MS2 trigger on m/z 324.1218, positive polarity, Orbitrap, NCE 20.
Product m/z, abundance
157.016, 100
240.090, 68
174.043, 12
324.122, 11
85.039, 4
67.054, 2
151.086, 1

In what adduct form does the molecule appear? [M+H]+
Enter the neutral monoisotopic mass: 323.1149
Precursor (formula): C14H19ClN5O2+
Key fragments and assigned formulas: 240.090 C11H15ClN3O+, 174.043 C6H9ClN3O+, 157.016 C6H6ClN2O+, 85.039 C3H5N2O+
Which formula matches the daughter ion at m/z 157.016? C6H6ClN2O+
Which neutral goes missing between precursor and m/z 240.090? C3H4N2O
Formula: C14H18ClN5O2
How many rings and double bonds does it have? 8
List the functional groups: amide; pyrazole; aryl chloride
Best-matching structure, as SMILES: CCn1ncc(Cl)c1C(=O)NC1CCCC1Oc1cn[nH]c1
